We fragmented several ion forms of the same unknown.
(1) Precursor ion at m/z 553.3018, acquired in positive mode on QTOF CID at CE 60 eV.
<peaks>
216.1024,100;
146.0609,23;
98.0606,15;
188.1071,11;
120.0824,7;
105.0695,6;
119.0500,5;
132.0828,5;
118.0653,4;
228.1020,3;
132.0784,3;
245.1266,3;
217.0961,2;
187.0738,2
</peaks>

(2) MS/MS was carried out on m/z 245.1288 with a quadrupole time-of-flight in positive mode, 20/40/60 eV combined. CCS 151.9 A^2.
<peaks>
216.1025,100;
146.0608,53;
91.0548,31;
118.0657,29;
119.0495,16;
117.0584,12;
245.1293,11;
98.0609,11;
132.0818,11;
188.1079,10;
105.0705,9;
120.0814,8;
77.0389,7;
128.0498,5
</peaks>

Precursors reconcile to 276.1473 from 553.3018 as [2M+H]+, 276.1477 from 245.1288 as [M+H-CH3OH]+.
What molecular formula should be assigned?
C15H20N2O3
Which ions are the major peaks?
from the [2M+H]+ precursor, 146.0609 C9H8NO+; 120.0824 C8H10N+; 119.0500 C8H7O+; 105.0695 C8H9+; 98.0606 C5H8NO+
Structure, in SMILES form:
COCc1ccccc1CNC(=O)C1(C)CNC(=O)C1
